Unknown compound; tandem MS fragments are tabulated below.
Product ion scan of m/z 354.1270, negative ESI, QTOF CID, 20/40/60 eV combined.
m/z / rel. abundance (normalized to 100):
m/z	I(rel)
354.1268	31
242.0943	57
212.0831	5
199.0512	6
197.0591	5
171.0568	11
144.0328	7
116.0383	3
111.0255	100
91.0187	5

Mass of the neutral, [M-H]- basis: 354.1270 + 1.0073 = 355.1343 Da
Candidates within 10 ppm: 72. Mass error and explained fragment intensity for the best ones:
C16H19F2N3O4 -0.2 ppm, 100%
C19H18FN3O3 +3.0 ppm, 100%
C16H23Cl2N5 +3.5 ppm, 100%
C15H17N9S +4.3 ppm, 100%
No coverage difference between C19H18FN3O3 and C16H23Cl2N5 was observed; formula = C19H18FN3O3 (+3.0 ppm, RDBE 12).
Given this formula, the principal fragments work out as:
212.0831 C12H10N3O-, loss of C7H7FO2
199.0512 C11H7N2O2-, loss of C8H10FNO
171.0568 C10H7N2O-, loss of C9H10FNO2
144.0328 C8H4N2O-, loss of C11H13FNO2
116.0383 C7H4N2-, loss of C12H13FNO3
111.0255 C6H4FO-, loss of C13H13N3O2
91.0187 C6H3O-, loss of C13H14FN3O2
Interpreted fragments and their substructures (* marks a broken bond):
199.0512 *C(=O)CCc1nc2ccccc2c(=O)[nH]1
171.0568 *CCc1nc2ccccc2c(=O)[nH]1
144.0328 *c1nc2ccccc2c(=O)[nH]1
111.0255 *Oc1ccccc1F
Structure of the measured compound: N-[2-(2-fluorophenoxy)ethyl]-3-(4-oxo-3,4-dihydroquinazolin-2-yl)propanamide, C19H18FN3O3, c1(OCCNC(=O)CCc2nc3ccccc3c(=O)[nH]2)ccccc1F.
